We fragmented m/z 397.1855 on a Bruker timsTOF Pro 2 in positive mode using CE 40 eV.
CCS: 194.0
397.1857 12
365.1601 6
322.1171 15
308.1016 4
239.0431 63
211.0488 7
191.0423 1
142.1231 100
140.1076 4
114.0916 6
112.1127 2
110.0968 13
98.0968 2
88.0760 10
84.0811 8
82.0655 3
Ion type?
[M+H]+
Which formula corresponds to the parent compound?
C19H23F3N4O2
MS2 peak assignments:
322.1171 C16H15F3N3O+; 239.0431 C11H6F3N2O+; 142.1231 C8H16NO+
Class-specific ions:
84.0811 = tetrahydropyridinium (piperidine type)
Resolved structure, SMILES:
C(F)(F)(F)c1ccnn1-c1cccc(C(=O)NC2CCN(CCOC)CC2)c1
